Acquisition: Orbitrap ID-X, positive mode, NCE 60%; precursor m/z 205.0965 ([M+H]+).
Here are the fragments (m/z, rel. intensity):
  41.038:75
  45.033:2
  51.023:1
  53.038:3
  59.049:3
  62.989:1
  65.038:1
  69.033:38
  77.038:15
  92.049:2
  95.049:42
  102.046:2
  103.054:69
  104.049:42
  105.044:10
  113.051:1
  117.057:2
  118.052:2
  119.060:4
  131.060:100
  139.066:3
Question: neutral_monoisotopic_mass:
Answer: 204.0899
Question: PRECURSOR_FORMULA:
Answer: C11H13N2O2+
Question: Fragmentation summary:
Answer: 131.060 C8H7N2+; 119.060 C7H7N2+; 77.038 C6H5+; 69.033 C4H5O+; 41.038 C3H5+
Question: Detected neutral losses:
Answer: C3H6O2 (C3H6O2 (methyl acetate or propionic acid)) to 131.060
Question: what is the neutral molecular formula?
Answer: C11H12N2O2
Question: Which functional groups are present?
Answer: carboxylic acid; benzene ring; pyrazole
Question: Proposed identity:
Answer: 3-(1H-indazol-1-yl)-2-methylpropanoic acid
Question: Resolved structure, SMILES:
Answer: CC(Cn1ncc2ccccc21)C(=O)O
